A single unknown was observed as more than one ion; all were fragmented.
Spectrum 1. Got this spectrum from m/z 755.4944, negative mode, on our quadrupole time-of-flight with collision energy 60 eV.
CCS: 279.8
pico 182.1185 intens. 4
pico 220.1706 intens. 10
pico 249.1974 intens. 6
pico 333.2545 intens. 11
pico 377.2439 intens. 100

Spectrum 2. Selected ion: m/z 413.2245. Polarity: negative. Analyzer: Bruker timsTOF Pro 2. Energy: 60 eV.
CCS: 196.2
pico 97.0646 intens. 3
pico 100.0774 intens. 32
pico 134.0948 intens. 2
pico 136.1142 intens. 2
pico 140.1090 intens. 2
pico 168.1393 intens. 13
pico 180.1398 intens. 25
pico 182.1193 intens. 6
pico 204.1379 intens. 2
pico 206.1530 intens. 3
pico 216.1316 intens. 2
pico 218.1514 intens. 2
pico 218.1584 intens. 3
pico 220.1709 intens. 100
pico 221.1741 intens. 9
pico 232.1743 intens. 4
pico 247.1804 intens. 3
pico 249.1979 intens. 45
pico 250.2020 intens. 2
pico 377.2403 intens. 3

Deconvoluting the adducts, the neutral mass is 378.2508 from 755.4944 as [2M-H]-; 378.2551 from 413.2245 as [M+Cl]-.
State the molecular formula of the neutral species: C21H34N2O4. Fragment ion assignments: from the [2M-H]- precursor, 377.2439 C21H33N2O4-; 333.2545 C20H33N2O2-; 249.1974 C15H25N2O-; 220.1706 C14H22NO-; 182.1185 C10H16NO2-. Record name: 1-[1-(2-methylbutanoyl)piperidine-3-carbonyl]-decahydroquinoline-4-carboxylic acid. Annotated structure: C1C(C(=O)N2CCC(C(=O)O)C3CCCCC32)CCCN1C(=O)C(C)CC.
